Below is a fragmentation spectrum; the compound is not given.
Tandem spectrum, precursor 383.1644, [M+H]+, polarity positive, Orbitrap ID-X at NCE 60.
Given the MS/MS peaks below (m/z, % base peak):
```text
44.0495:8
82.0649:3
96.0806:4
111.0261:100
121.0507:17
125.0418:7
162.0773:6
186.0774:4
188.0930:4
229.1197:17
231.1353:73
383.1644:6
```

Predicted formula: C19H22N6OS
Canonical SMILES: Cc1ccsc1CCC(=O)N1CC2CN(c3ccc4nncn4n3)CC2C1
